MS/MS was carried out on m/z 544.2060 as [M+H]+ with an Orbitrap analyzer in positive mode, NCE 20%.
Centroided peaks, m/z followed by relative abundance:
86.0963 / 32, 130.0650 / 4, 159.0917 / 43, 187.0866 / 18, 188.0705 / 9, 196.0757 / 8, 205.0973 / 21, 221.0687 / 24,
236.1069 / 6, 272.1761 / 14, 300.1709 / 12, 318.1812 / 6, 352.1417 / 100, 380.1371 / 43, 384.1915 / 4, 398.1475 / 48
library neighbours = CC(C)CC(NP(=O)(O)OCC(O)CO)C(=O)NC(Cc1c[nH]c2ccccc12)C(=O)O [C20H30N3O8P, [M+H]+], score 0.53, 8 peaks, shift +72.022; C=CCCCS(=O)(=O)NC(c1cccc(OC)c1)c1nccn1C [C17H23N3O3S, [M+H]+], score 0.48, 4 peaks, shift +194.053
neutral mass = 543.1982
formula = C23H34N3O10P
smiles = OC1C(C)OC(OP(=O)(O)NC(CC(C)C)C(=O)NC(Cc2c[nH]c3ccccc23)C(=O)O)C(O)C1O
name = phosphoramidon
main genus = Streptomyces
